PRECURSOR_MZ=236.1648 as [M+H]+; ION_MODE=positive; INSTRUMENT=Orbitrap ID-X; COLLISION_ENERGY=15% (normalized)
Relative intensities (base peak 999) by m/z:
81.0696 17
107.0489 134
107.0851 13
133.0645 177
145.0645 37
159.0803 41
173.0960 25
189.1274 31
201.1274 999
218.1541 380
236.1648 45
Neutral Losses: H2O (water) to 218.1541
Formula: C14H21NO2
Smiles: NCC(c1ccc(O)cc1)C1(O)CCCCC1
